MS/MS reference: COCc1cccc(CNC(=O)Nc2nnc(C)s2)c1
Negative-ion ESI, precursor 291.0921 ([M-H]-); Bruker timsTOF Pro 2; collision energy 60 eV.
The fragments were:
#Product m/z	Rel. Int.	label
72.9859	100
114.0145	29	C3H4N3S-
133.0524	30
CCS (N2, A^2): 183.8
